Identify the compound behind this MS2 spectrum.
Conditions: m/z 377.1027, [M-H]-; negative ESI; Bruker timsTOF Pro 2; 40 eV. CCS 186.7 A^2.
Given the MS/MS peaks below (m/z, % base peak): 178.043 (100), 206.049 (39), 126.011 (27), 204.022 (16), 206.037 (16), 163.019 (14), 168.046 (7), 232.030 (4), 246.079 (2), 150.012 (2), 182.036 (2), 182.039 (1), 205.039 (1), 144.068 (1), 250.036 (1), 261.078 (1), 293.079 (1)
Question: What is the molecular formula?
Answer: C17H19ClN4O4
Question: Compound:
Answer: 2-{4-[1-(3-chlorophenyl)-5-ethyl-1H-1,2,3-triazole-4-carbonyl]morpholin-2-yl}acetic acid
Question: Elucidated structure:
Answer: CCc1c(C(=O)N2CCOC(CC(=O)O)C2)nnn1-c1cccc(Cl)c1
